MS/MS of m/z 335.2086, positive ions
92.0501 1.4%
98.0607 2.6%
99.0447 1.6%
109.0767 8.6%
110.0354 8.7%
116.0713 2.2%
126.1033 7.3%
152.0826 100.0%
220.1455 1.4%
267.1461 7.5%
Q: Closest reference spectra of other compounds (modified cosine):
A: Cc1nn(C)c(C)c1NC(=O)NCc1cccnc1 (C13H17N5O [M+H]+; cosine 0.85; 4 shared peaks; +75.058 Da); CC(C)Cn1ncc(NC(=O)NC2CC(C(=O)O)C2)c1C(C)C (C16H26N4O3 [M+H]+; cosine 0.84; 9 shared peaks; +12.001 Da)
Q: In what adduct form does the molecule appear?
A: [M+H]+
Q: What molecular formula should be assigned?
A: C17H26N4O3
Q: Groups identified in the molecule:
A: carboxylic acid, urea, pyrazole
Q: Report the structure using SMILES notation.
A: CCCc1c(NC(=O)NC2CC(C(=O)O)C2)cnn1C1CCCC1
Q: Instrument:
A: Bruker timsTOF Pro 2
Q: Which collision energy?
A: 40 eV
Q: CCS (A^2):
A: 188.1
